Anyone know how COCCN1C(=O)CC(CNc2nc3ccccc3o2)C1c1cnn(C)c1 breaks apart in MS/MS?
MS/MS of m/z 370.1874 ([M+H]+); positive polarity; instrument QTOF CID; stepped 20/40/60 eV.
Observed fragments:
# m/z	RelativeIntensity	Annotation
370.1878	999	C19H24N5O3+
295.1190	302	C16H15N4O2+
236.1396	327	C12H18N3O2+
224.1398	686	C11H18N3O2+
204.1139	344	C11H14N3O+
192.1141	227	C10H14N3O+
176.1192	31	C10H14N3+
161.0717	109	C9H9N2O+
154.0872	735	C8H12NO2+
149.0719	257	C8H9N2O+
147.0563	853	C8H7N2O+
142.0870	206	C7H12NO2+
135.0922	42	C8H11N2+
133.0769	240	C8H9N2+
121.0768	390	C7H9N2+
119.0609	27	C7H7N2+
95.0613	95	C5H7N2+
94.0656	76	C6H8N+
80.0502	30	C5H6N+
77.0391	38	C6H5+
